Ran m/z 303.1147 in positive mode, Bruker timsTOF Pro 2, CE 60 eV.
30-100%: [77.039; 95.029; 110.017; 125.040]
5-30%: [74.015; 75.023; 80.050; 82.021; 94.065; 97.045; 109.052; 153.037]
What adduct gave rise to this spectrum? [M+H]+
Proposed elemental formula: C16H15FN2O3
Precursor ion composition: C16H16FN2O3+
Fragment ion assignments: 110.017 C6H3FO+, 95.029 C6H4F+, 77.039 C6H5+
What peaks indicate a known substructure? 77.039 = phenyl
Structural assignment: COc1cc(C(=O)N2CCOc3ncc(C)cc32)ccc1F
Common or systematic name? 1-(4-fluoro-3-methoxybenzoyl)-7-methyl-1H,2H,3H-pyrido[2,3-b][1,4]oxazine
